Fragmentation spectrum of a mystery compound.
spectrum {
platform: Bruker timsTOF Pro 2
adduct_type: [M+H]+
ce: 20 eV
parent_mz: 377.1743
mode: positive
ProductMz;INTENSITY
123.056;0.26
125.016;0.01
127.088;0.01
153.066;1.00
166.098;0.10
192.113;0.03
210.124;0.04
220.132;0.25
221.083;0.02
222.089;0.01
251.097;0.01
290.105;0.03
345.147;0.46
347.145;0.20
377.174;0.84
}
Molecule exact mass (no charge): 376.1666. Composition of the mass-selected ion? C19H26ClN4O2+. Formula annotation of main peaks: 345.147 C18H22ClN4O+; 153.066 C7H9N2O2+; 123.056 C6H7N2O+. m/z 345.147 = C18H22ClN4O+. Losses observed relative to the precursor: CH4O (methanol) to 345.147. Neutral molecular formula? C19H25ClN4O2. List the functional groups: amide, methoxy, tertiary amine, benzene ring, pyrazole, aryl chloride. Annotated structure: COCc1nn(C)cc1C(=O)N1CCCN(Cc2ccc(Cl)cc2)CC1.
